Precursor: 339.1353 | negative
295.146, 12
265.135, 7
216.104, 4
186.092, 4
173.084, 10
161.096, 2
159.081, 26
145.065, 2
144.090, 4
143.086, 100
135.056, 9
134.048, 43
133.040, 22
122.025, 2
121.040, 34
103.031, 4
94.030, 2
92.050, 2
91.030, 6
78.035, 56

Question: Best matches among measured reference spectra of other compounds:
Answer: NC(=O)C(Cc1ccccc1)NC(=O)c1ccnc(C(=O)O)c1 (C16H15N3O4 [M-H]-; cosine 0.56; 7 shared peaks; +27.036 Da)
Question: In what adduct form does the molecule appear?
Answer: [M-H]-
Question: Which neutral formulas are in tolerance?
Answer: C19H20N2O4 (+0.8 ppm), C9H21FN8O3S (-4.6 ppm), C17H25FN2S2 (-5.1 ppm), C13H29N2O2PS2 (+5.2 ppm); 64 CHNOPSFCl formulas within 10 ppm
Question: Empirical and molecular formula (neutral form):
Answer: C19H20N2O4
Question: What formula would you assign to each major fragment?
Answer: 159.081 C11H11O-; 143.086 C11H11-; 134.048 C7H6N2O-; 121.040 C6H5N2O-; 78.035 C5H4N-
Question: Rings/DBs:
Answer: 11
Question: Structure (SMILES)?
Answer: COc1ccc2c(c1)CCCC2CNC(=O)c1cccc(C(=O)O)n1
Question: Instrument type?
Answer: Bruker timsTOF Pro 2
Question: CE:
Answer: 40 eV
Question: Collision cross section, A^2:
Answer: 180.7
